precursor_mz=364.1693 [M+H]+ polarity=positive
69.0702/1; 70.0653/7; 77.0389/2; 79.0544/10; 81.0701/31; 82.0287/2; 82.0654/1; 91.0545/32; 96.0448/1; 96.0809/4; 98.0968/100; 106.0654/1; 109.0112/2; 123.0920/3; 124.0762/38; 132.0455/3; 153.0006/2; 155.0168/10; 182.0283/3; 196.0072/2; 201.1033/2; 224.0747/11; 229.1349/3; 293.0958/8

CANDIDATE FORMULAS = C18H25N3O3S (+1.0 ppm), C11H25F3N5O3P (-7.4 ppm), C13H23F2N7OS (-9.0 ppm); 66 CHNOPSFCl formulas within 10 ppm
FORMULA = C18H25N3O3S
SMILES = O=C(NCc1ccccc1S(=O)(=O)N1CCCC1)N1CCCC2CC21
NAME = N-{[2-(pyrrolidine-1-sulfonyl)phenyl]methyl}-2-azabicyclo[4.1.0]heptane-2-carboxamide
INSTRUMENT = Bruker timsTOF Pro 2
COLLISION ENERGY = 40 eV
CCS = 182.4
